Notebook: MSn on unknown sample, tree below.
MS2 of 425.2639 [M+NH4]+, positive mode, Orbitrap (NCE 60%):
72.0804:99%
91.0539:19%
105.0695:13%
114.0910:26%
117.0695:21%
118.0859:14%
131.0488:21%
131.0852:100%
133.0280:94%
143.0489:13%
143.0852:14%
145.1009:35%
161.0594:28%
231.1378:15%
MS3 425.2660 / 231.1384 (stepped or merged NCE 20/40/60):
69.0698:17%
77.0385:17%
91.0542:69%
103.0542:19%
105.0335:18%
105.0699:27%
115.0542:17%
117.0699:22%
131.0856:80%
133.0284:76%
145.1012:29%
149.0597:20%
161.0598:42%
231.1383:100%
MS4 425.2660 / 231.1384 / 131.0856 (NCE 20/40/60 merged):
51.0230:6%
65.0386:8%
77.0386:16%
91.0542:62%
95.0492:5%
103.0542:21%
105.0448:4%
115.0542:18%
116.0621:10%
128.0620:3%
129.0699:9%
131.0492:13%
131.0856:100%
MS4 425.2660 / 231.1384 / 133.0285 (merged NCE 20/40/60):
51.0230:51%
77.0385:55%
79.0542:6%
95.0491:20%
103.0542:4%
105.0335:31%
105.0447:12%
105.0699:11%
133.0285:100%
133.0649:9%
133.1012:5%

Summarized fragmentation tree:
C22H37N2O6+, minus C7H18N2O4 gives C15H19O2+, minus C5H8O2 gives C10H11+
C22H37N2O6+, minus C7H18N2O4 gives C15H19O2+, minus C7H14 gives C8H5O2+
formula: C22H33NO6
np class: Terpenoids; Sesquiterpenoids; Drimane sesquiterpenoids
name: Berkedrimane B
smiles: CC(=O)NC(C(=O)OC1CCC(C)(C)C2CC=C3C(=O)OCC3(O)C12C)C(C)C
reported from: Penicillium solitum
